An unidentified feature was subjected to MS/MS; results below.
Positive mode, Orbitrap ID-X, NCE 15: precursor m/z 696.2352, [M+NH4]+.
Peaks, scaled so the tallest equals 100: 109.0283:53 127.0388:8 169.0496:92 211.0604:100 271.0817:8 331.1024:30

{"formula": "C28H38O19", "name": "Sucrose octaacetate", "smiles": "CC(=O)OCC1OC(OC2(COC(C)=O)OC(COC(C)=O)C(OC(C)=O)C2OC(C)=O)C(OC(C)=O)C(OC(C)=O)C1OC(C)=O", "reported_from": "Planchonella vitiensis"}
